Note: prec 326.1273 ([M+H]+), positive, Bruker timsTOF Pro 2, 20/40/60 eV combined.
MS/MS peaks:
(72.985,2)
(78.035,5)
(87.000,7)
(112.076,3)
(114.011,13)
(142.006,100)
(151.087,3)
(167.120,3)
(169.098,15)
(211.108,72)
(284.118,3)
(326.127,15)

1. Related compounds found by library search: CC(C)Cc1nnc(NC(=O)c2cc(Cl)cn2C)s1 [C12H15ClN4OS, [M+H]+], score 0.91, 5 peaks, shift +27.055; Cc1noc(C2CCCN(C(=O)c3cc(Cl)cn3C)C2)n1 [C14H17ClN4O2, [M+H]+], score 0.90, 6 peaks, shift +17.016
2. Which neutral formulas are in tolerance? C15H20ClN3O3 (+2.2 ppm), C13H19N5O3S (-2.6 ppm), C11H13F2N9O (-3.3 ppm), C15H23Cl2F2N (+7.6 ppm), C16H15N5O3 (+7.8 ppm); 46 CHNOPSFCl formulas within 10 ppm
3. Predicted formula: C15H20ClN3O3
4. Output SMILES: CC(=O)N1CCOC2CCN(C(=O)c3cc(Cl)cn3C)CC21
